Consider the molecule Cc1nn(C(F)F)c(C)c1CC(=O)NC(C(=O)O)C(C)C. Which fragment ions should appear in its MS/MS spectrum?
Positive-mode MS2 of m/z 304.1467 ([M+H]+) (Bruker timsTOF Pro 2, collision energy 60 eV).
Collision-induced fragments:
[m/z=68.049, I=6.3, annotation=C4H6N+; m/z=94.065, I=4.6, annotation=C6H8N+; m/z=98.040, I=3.9; m/z=104.030, I=4.2; m/z=109.076, I=100.0, annotation=C6H9N2+; m/z=119.056, I=5.3; m/z=139.068, I=4.4; m/z=159.073, I=17.1, annotation=C7H9F2N2+]
Ion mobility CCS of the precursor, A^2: 171.1
